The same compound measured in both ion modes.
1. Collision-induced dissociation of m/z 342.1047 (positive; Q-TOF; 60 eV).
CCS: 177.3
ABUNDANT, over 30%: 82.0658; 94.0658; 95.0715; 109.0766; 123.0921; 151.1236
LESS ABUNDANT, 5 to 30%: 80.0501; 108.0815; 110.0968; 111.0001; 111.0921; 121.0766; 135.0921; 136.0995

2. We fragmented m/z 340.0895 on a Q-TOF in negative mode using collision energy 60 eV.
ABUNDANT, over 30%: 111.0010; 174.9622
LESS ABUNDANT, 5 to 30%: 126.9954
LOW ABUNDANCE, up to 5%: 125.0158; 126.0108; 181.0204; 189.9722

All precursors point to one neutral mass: 341.0974 from 342.1047 as [M+H]+, 341.0968 from 340.0895 as [M-H]-.
Question: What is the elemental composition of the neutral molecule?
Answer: C15H20ClN3O2S
Question: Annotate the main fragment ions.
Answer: from the [M-H]- precursor, 189.9722 C6H5ClNO2S-, 174.9622 C6H4ClO2S-, 111.0010 C6H4Cl-
Question: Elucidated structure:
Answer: c1cc(Cl)ccc1S(=O)(=O)NC(C)Cc1c(C)nn(C)c1C
